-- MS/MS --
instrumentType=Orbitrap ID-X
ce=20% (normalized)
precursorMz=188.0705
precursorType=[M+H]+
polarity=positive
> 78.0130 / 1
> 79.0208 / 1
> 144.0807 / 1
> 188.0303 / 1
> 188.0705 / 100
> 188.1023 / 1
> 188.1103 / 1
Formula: C11H9NO2
Rdbe: 8
